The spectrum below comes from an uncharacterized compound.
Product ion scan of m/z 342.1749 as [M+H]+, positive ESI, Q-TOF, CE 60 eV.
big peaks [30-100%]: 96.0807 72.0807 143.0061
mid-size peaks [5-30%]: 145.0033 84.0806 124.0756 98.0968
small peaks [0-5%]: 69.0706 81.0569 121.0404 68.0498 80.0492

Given [M+H]+, one obtains M = 342.1749 - 1.0073 = 341.1676 Da.
The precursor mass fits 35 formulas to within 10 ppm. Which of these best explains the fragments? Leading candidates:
C17H25ClFN3O +1.8 ppm, 100%
C16H25FN3O2P +2.3 ppm, 95%
C15H24FN5OS -2.7 ppm, 95%
C15H21F2N5O2 +3.8 ppm, 95%
C14H23N5O5 -6.7 ppm, 95%
Preferred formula C17H25ClFN3O -- +1.8 ppm, RDBE 6, strongest fragment support.
Candidate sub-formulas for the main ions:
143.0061 C7H5ClF+, loss of C10H21N3O
124.0756 C7H10NO+, loss of C10H16ClFN2
98.0968 C6H12N+, loss of C11H14ClFN2O
96.0807 C6H10N+, loss of C11H16ClFN2O
84.0806 C5H10N+, loss of C12H16ClFN2O; tetrahydropyridinium (piperidine type)
72.0807 C4H10N+, loss of C13H16ClFN2O
69.0706 C5H9+, loss of C12H17ClFN3O
What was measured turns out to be CCCNC(=O)CN1CCC(NCc2c(F)cccc2Cl)CC1, i.e. C17H25ClFN3O.
